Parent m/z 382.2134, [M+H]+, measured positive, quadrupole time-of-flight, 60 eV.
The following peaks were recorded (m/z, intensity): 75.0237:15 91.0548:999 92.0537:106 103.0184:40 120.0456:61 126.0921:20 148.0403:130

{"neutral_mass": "381.2052", "precursor_ion": "C22H28N3O3+", "fragments": "148.0403 C8H6NO2+, 120.0456 C7H6NO+, 103.0184 C7H3O+, 91.0548 C7H7+", "diagnostic_ions": "91.0548 = benzyl/tropylium", "formula": "C22H27N3O3", "rdbe": "11", "groups": "amide; tertiary amine; benzene ring; morpholine", "smiles": "CCC(NC(=O)c1cccc(C(N)=O)c1)C1CN(Cc2ccccc2)CCO1"}
